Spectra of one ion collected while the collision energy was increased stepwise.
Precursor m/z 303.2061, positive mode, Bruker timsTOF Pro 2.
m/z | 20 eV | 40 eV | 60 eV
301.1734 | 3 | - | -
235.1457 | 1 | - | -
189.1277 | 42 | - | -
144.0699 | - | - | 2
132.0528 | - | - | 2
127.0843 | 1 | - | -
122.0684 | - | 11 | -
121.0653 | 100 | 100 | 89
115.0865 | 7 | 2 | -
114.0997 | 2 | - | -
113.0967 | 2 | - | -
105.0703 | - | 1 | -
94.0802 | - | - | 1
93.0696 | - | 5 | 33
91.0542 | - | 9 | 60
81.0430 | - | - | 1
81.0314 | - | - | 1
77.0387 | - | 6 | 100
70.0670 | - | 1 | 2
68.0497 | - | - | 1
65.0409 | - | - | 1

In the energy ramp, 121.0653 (C8H9O+) starts as the base peak and 77.0387 (C6H5+) ends as it.
{"adduct": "[M+H]+", "fragments": "189.1277 C13H17O+; 121.0653 C8H9O+; 93.0696 C7H9+; 91.0542 C7H7+; 77.0387 C6H5+", "formula": "C18H26N2O2", "smiles": "Cc1ccc(CNC(=O)CNC2CC2)c(OC2CCCC2)c1"}
